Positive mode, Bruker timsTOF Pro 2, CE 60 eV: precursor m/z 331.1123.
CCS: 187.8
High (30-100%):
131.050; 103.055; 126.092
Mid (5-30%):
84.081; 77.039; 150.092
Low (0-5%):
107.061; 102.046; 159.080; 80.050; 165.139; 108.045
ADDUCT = [M+H]+
NEUTRAL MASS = 330.1038
PRECURSOR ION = C17H19N2O3S+
FRAGMENTS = 131.050 C9H7O+; 103.055 C8H7+; 102.046 C8H6+; 77.039 C6H5+
DIAGNOSTIC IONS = 77.039 = phenyl
FORMULA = C17H18N2O3S
RDBE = 10
GROUPS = amide, sulfonamide, benzene ring
SMILES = NS(=O)(=O)c1ccc(NC(=O)c2ccc(C3CCC3)cc2)cc1
